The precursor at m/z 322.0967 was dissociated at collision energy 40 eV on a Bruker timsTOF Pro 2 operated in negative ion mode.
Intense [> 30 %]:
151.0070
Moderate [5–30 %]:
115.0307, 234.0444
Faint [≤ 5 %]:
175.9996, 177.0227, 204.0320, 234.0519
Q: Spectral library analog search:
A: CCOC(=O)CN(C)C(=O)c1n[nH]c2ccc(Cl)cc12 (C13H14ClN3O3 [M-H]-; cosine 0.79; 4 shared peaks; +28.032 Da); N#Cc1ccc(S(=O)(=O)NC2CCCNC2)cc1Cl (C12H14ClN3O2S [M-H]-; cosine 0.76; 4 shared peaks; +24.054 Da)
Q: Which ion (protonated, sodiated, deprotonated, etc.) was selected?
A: [M-H]-
Q: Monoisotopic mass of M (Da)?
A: 323.1037
Q: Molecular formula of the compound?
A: C15H18ClN3O3
Q: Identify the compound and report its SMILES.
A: CC(COC1CCOC1)NC(=O)c1n[nH]c2ccc(Cl)cc12
